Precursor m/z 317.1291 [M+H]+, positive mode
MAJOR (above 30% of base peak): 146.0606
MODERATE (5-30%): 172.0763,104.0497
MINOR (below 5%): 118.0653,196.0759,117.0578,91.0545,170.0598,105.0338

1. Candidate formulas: C20H16N2O2 (+2.0 ppm), C10H17FN8OS (-3.7 ppm), C12H26ClO5P (+3.7 ppm); 52 CHNOPSFCl formulas within 10 ppm
2. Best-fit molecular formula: C20H16N2O2
3. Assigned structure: C(Oc1ccc2ncccc2c1)c1nc(-c2ccccc2)oc1C
4. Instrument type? Bruker timsTOF Pro 2
5. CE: 40 eV
6. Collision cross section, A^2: 180.7
